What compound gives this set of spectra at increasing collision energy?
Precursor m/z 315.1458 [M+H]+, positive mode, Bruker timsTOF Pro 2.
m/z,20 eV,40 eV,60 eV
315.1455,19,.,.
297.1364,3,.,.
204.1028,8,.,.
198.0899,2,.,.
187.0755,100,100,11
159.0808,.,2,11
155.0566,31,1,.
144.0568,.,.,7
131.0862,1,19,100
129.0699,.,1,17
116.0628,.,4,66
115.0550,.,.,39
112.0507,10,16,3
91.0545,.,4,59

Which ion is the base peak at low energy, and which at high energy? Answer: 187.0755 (C12H11O2+) and 131.0862 (C10H11+), respectively.
Which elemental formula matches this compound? C16H18N4O3. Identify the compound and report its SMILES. c1(C(=O)NCCc2n[nH]c(=O)[nH]2)oc2c(C)ccc(C)c2c1C.
